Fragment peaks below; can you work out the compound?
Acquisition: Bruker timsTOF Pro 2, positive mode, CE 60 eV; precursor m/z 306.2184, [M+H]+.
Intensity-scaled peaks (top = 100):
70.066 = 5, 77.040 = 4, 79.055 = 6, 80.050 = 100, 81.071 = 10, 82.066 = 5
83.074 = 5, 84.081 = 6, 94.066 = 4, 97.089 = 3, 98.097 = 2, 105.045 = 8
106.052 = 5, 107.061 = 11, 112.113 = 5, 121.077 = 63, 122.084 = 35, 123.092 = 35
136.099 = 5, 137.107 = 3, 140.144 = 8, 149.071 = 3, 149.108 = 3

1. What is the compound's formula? C17H27N3O2
2. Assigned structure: Cc1nc(C)c(C(=O)N2CCCC2(CO)CC(C)C)nc1C
